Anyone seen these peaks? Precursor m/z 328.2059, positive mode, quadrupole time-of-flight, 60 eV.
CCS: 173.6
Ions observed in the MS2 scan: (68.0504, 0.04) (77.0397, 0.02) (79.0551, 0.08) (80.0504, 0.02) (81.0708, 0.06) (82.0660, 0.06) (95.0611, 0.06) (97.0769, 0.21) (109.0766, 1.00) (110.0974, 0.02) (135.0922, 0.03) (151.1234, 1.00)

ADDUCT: [M+H]+
NEUTRAL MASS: 327.1980
FORMULA: C16H29N3O2S
SMILES: C(C(C)CNC1CCCCC1S(C)(=O)=O)n1nc(C)cc1C
